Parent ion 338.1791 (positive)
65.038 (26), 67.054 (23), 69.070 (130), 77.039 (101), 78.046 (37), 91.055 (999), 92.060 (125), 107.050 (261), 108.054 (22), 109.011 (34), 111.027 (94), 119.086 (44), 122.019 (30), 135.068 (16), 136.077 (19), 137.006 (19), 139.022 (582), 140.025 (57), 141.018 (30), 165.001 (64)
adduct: [M+H]+
formula: C18H27NO3S
fragments: 139.022 C7H7OS+, 107.050 C7H7O+, 91.055 C7H7+, 77.039 C6H5+, 69.070 C5H9+
groups: amide, sulfone, benzene ring
smiles: CCS(=O)(=O)c1ccc(CC(=O)NC2C(C)CCCC2C)cc1
instrument: Bruker timsTOF Pro 2
collision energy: 60 eV
ccs: 186.6
